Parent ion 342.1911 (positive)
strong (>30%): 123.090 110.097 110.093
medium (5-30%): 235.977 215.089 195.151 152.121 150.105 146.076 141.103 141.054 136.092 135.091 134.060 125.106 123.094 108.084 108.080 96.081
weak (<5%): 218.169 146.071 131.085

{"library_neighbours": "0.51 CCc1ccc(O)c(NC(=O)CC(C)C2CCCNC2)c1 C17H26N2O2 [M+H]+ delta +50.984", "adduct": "[M+Na]+", "formula": "C16H25N5O2", "fragments": "146.071 C8H8N3+; 135.091 C8H11N2+; 134.060 C8H8NO+; 125.106 C7H13N2+; 110.097 C7H12N+; 108.080 C7H10N+; 96.081 C6H10N+", "smiles": "Cc1nc(C2(NCc3noc(C(C)(C)C)n3)CCCCC2)no1", "instrument": "Bruker timsTOF Pro 2", "collision_energy": "40 eV", "ccs": "188.6"}
